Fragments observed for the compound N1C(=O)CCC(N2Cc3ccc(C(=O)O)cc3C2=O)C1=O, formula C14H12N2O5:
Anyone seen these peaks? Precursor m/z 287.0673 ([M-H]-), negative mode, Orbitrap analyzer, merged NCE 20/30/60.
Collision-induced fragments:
strong (>30%): 110.0243 [C5H4NO2-] 131.0371 [C8H5NO-] 243.0772 [C13H11N2O3-] 287.0670 [C14H11N2O5-]
medium (5-30%): 41.9981 [CNO-] 66.0344 [C4H4N-] 102.0344 [C7H4N-] 132.0451 [C8H6NO-]
weak (<5%): 111.0322 [C5H5NO2-] 134.0240 [C7H4NO2-] 242.0458 [C13H8NO4-]
